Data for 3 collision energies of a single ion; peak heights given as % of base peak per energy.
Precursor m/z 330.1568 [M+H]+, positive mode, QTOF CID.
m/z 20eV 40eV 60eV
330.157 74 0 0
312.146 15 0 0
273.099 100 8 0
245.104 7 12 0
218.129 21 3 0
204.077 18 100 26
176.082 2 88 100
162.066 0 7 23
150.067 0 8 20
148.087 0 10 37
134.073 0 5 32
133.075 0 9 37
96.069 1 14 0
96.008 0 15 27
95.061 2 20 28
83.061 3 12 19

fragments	312.146 C16H18N5O2+, 273.099 C13H13N4O3+, 245.104 C12H13N4O2+, 218.129 C12H16N3O+, 204.077 C10H10N3O2+, 150.067 C7H8N3O+, 134.073 C7H8N3+, 96.069 C5H8N2+
formula	C16H19N5O3
smiles	Cn1ccnc1C1C(NC(=O)c2ccon2)CCC(=O)N1C1CC1
